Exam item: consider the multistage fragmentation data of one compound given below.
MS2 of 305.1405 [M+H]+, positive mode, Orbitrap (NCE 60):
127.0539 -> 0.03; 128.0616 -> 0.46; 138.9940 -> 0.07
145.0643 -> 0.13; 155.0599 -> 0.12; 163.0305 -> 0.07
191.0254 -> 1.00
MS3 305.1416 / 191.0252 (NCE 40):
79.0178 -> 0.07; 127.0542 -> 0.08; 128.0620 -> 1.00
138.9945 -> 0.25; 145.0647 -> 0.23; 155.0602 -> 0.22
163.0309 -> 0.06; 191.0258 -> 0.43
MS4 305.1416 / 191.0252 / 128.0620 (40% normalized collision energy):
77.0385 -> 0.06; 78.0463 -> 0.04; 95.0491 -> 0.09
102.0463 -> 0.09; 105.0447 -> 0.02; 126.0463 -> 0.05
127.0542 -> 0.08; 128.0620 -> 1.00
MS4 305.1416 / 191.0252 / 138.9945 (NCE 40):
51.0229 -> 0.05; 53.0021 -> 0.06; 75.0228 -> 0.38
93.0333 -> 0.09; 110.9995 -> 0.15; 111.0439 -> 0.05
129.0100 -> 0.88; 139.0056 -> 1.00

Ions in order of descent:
C17H22ClN2O+, minus C6H14N2 gives C11H8ClO+, minus CClO gives C10H8+
C17H22ClN2O+, minus C6H14N2 gives C11H8ClO+, minus C4H4 gives C7H4ClO+
Which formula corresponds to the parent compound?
C17H21ClN2O
Compound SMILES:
Clc1cccc(-c2ccc(CNCC3CCNCC3)o2)c1
